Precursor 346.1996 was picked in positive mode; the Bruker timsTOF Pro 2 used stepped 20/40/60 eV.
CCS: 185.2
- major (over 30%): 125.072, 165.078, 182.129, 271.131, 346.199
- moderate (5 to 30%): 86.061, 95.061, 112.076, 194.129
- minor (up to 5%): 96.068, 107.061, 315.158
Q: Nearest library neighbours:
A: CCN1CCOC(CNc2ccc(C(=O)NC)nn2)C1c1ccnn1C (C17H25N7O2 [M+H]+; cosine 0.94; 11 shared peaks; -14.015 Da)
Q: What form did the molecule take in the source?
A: [M+H]+
Q: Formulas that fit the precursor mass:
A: C21H28FNS (-0.9 ppm), C16H23N7O2 (+2.9 ppm), C21H25F2NO (+5.5 ppm), C12H29ClFN5O3 (-5.7 ppm), C14H22F3N7 (+10.0 ppm); 33 CHNOPSFCl formulas within 10 ppm
Q: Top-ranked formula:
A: C16H23N7O2
Q: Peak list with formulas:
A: 271.131 C13H15N6O+; 182.129 C9H16N3O+; 165.078 C7H9N4O+; 125.072 C6H9N2O+; 112.076 C6H10NO+
Q: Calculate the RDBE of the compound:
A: 9
Q: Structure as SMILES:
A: CNC(=O)c1ccc(NCC2OCCN(C)C2c2ccnn2C)nn1
